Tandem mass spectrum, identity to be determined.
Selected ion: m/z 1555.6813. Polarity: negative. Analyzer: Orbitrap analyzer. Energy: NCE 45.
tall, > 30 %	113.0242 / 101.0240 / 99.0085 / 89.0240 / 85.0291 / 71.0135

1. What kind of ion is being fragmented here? [M-H]-
2. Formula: C71H112O37
3. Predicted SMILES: CC1OC(OC2C(C)OC(OC(=O)C34CCC(C)(C)CC3C3=CCC5C6(C)CCC(OC7OC(C(=O)O)C(O)C(O)C7OC7OC(CO)C(O)C(O)C7O)C(C)(C=O)C6CCC5(C)C3(C)CC4O)C(OC3OC(C)C(OC4OCC(O)C(OC5OC(CO)C(O)C(O)C5O)C4O)C(O)C3O)C2O)C(O)C(O)C1O
